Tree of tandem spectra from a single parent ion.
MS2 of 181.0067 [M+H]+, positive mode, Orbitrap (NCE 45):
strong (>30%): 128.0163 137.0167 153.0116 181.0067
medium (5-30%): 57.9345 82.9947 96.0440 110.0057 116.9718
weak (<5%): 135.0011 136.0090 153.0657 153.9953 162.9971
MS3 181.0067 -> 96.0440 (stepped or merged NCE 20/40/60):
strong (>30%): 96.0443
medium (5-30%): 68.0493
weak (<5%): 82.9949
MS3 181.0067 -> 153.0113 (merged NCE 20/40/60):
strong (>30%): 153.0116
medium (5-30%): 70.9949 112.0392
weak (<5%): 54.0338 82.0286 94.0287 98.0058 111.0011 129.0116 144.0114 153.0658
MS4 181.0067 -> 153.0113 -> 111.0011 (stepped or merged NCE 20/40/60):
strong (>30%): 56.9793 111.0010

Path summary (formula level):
C7H5N2O2S+ -(CO)-> C6H5N2OS+ -(C2H2O)-> C4H3N2S+
What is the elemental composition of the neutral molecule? C7H4N2O2S. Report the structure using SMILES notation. O=C(O)c1ccnc2ncsc12.
